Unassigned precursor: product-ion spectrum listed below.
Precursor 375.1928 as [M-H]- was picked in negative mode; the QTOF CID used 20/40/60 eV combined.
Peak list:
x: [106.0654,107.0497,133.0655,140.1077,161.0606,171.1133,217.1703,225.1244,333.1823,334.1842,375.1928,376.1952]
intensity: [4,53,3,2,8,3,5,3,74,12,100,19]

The [M-H]- assignment implies a neutral mass of 375.1928 + 1.0073 = 376.2001 Da.
61 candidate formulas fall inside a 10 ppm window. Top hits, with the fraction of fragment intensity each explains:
C20H28N2O5 +0.7 ppm, 84%
C14H29N6O4P +3.4 ppm, 84%
C13H25FN8O4 +4.8 ppm, 84%
Tied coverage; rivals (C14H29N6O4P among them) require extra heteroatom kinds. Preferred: C20H28N2O5, +0.7 ppm, RDBE 8.
So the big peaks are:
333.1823 C18H25N2O4-, loss of ketene (C2H2O)
225.1244 C11H17N2O3-, loss of C9H10O2
161.0606 C10H9O2-, loss of C10H18N2O3
107.0497 C7H7O-, loss of C13H20N2O4
106.0654 C7H8N-, loss of C13H19NO5
Give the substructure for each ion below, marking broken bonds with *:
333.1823 *N(CC(=O)O)C1CCCN(C(=O)C(C)Oc2cccc(C)c2)CC1
161.0606 *C(=O)C(C)Oc1cccc(C)c1
107.0497 *Oc1cccc(C)c1
The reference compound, CC(=O)N(CC(=O)O)C1CCCN(C(=O)C(C)Oc2cccc(C)c2)CC1, has the formula C20H28N2O5.
